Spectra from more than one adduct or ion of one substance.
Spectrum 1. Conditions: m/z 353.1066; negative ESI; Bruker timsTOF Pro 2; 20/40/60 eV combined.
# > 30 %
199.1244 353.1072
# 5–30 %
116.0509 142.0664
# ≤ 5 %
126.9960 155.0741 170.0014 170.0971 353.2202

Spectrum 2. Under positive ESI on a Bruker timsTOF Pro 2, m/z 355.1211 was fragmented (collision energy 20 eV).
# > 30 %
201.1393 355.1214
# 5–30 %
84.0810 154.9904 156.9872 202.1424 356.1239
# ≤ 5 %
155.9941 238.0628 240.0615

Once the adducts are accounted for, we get 354.1139 from 353.1066 as [M-H]-; 354.1138 from 355.1211 as [M+H]+.
Give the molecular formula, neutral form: C20H19ClN2O2
Assigned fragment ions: from the [M+H]+ precursor, 238.0628 C12H13ClNO2+; 201.1393 C13H17N2+; 154.9904 C7H4ClO2+; 84.0810 C5H10N+
Q: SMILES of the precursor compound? O=C(c1cc(Cl)ccc1O)N1CCC(c2c[nH]c3ccccc23)CC1
